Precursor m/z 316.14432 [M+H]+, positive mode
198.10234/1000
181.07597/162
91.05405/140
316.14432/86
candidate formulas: C20H17N3O (-0.4 ppm), C10H15F2N9O (+0.9 ppm), C12H27ClNO4P (+1.3 ppm), C11H23ClFN3O4 (+3.0 ppm), C9H20ClF2N7O (-4.9 ppm); 19 CHNOPSFCl formulas within 5 ppm
formula: C20H17N3O
fragments: 198.10234 C12H12N3+, 181.07597 C12H9N2+, 91.05405 C7H7+
smiles: O=C(Cc1ccccc1)NN=C(c1ccccc1)c1cccnc1
instrument: Orbitrap ID-X
collision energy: NCE 30
